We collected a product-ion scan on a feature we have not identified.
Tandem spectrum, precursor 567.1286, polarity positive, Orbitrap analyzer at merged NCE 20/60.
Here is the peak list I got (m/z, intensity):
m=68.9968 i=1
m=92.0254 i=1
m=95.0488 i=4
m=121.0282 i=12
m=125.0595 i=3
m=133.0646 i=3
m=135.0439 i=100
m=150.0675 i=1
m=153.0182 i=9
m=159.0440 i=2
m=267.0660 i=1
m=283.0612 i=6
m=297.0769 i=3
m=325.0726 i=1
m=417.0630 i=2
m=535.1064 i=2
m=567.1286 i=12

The [M+H]+ assignment implies a neutral mass of 567.1286 - 1.0073 = 566.1213 Da.
411 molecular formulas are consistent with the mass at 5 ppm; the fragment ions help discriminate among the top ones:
C28H18F4N4O5 0.0 ppm, 99%
C28H27ClN4O3S2 0.0 ppm, 99%
C32H22O10 0.0 ppm, 97%
C24H23F5O10 +0.3 ppm, 99%
Candidate C32H22O10 preferred (0.0 ppm, RDBE 22); candidates such as C24H23F5O10 achieve the same coverage only with more heteroatom kinds.
Key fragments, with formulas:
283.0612 C16H11O5+, loss of C16H12O5
153.0182 C7H5O4+, loss of C25H18O6; flavonoid A-ring RDA ion (1,3A+)
135.0439 C8H7O2+, loss of C24H16O8
95.0488 C6H7O+, loss of C26H16O9
Suggested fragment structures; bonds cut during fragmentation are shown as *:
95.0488 *Oc1ccc(*)cc1
Solution: Isoginkgetin (C32H22O10), SMILES COc1ccc(-c2cc(=O)c3c(O)cc(O)c(-c4cc(-c5cc(=O)c6c(O)cc(O)cc6o5)ccc4OC)c3o2)cc1.
Biosynthetic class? Shikimates and Phenylpropanoids > Flavonoids > Flavones
Which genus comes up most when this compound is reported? Ginkgo
